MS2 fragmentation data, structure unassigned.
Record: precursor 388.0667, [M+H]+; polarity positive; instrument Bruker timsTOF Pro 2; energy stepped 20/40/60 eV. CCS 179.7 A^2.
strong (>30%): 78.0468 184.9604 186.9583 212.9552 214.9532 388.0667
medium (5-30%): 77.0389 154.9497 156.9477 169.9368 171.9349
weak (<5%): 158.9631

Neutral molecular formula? C18H18BrN3O2
Write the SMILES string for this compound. CCCn1c(NC(=O)c2cc(OC)ccc2Br)nc2ccccc21
